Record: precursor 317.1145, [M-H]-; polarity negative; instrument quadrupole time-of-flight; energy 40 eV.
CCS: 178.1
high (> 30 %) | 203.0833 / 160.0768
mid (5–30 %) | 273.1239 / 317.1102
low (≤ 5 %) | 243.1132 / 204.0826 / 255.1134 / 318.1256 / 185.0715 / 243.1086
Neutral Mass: 318.1216
Formula: C16H18N2O5
Neutral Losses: CO2 (carbon dioxide) to 273.1239
Groups: carboxylic acid; amide; lactam; benzene ring
Smiles: O=C(NC1CCOC1C(=O)O)c1cccc(N2CCCC2=O)c1
